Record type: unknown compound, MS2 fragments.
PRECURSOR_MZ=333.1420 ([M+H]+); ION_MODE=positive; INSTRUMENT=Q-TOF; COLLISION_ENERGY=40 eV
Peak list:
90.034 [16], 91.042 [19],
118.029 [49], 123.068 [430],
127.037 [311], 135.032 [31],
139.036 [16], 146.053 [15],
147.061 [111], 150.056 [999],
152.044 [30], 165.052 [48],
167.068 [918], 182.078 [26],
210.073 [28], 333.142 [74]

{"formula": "C18H18F2N2O2", "smiles": "COc1ccc(CC(=O)N2CCCC2c2ccc(F)c(F)c2)nc1", "name": "1-[2-(3,4-difluorophenyl)pyrrolidin-1-yl]-2-(5-methoxypyridin-2-yl)ethan-1-one"}
